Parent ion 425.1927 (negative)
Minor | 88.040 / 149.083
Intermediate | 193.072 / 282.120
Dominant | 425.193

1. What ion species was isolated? [M-H]-
2. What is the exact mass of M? 426.2016
3. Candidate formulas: C18H32F2N2O5S (-0.1 ppm), C20H29F2N4O2P (+0.8 ppm), C19H28F2N6OS (-3.2 ppm), C21H26N6O4 (-3.7 ppm); 66 CHNOPSFCl formulas within 5 ppm
4. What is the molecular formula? C21H26N6O4
5. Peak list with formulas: 282.120 C11H16N5O4-; 193.072 C8H9N4O2-
6. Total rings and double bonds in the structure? 12
7. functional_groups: carboxylic acid; amide; primary amine; benzene ring; indole; imidazole
8. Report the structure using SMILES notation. Cc1[nH]c2ccccc2c1CC(NC(=O)C(N)Cc1cnc[nH]1)C(=O)NC(C)C(=O)O
9. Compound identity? His-[D-2-ME-Trp]-Ala
10. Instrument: Orbitrap ID-X
11. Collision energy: NCE 20%
